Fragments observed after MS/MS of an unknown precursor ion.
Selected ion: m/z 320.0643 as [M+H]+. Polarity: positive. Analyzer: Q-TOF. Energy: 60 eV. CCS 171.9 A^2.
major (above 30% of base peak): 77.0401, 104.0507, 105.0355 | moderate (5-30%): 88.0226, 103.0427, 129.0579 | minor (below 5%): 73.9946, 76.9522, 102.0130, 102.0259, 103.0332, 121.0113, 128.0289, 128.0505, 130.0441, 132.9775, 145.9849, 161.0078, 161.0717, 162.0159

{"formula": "C13H13N5OS2", "groups": "aniline nitrogen; thioether; benzene ring", "smiles": "CCNc1nnc(SCc2noc(-c3ccccc3)n2)s1", "name": "N-ethyl-5-{[(5-phenyl-1,2,4-oxadiazol-3-yl)methyl]sulfanyl}-1,3,4-thiadiazol-2-amine"}
